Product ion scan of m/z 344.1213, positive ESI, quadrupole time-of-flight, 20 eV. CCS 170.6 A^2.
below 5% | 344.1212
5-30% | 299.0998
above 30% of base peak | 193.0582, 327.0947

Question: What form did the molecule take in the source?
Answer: [M+H]+
Question: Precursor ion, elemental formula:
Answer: C18H16F2N3O2+
Question: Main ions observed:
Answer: 327.0947 C18H13F2N2O2+; 299.0998 C17H13F2N2O+; 193.0582 C10H7F2N2+
Question: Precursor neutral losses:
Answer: H3N (ammonia) to 327.0947, CH3NO (formamide (or NH3 + CO)) to 299.0998
Question: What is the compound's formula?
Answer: C18H15F2N3O2
Question: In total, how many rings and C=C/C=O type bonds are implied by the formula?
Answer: 12
Question: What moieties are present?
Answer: amide; benzene ring; pyrazole; aryl fluoride
Question: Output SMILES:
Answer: c1ccc(OCc2ccn(-c3c(F)cccc3F)n2)cc1CC(N)=O
